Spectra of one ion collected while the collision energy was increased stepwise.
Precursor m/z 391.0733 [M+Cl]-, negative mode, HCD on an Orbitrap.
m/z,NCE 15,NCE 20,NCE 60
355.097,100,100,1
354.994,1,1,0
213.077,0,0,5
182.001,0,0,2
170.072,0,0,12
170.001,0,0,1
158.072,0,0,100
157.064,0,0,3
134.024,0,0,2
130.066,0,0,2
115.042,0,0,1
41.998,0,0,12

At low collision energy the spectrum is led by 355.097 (C18H16ClN4O2-); at high energy, 158.072 (C9H8N3-) takes over.
Question: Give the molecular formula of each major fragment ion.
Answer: 355.097 C18H16ClN4O2-; 170.072 C10H8N3-; 158.072 C9H8N3-; 41.998 CNO-
Question: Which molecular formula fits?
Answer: C18H17ClN4O2
Question: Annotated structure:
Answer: COc1cc(Cl)cc(C(=O)NCCc2nc(-c3ccccc3)n[nH]2)c1
